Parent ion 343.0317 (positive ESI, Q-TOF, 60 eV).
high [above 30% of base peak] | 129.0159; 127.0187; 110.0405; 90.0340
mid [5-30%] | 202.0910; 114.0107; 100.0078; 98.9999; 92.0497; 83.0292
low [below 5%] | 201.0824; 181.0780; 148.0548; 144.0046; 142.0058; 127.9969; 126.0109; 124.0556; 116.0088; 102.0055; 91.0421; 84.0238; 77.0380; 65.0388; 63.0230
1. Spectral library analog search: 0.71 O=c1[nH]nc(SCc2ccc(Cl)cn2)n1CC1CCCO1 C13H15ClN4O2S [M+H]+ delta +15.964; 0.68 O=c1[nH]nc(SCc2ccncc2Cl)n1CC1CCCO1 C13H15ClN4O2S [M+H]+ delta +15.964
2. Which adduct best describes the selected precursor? [M+H]+
3. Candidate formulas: C12H6ClF3N6O (+0.2 ppm), C14H12ClFN2O3S (+0.9 ppm), C10H10F3N2O6P (+4.6 ppm), C9H14F4O5S2 (+7.4 ppm); 140 CHNOPSFCl formulas within 10 ppm
4. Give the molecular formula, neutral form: C14H12ClFN2O3S
5. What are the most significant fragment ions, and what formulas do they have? 110.0405 C6H5FN+; 92.0497 C6H6N+; 90.0340 C6H4N+
6. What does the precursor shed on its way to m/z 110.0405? C8H8ClNO3S
7. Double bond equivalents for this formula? 9
8. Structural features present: amide, aniline nitrogen, sulfonamide, benzene ring, aryl fluoride, aryl chloride
9. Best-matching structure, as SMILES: CC(=O)Nc1cc(S(=O)(=O)Nc2cccc(Cl)c2)ccc1F
